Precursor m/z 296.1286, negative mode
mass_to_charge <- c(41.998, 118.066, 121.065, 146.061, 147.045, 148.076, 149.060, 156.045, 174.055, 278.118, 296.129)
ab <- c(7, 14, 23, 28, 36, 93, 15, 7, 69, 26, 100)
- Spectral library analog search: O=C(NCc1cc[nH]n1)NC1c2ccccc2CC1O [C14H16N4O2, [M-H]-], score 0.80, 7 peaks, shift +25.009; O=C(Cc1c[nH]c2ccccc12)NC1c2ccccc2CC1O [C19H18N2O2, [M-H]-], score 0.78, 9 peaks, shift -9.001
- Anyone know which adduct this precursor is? [M-H]-
- What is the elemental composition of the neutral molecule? C18H19NO3
- Determine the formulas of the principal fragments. 278.118 C18H16NO2-; 174.055 C10H8NO2-; 149.060 C9H9O2-; 148.076 C9H10NO-; 147.045 C9H7O2-; 146.061 C9H8NO-; 121.065 C8H9O-; 118.066 C8H8N-
- Can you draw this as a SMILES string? COc1cccc(CC(=O)NC2c3ccccc3CC2O)c1
- Instrument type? Orbitrap ID-X
- Which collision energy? 20% (normalized)
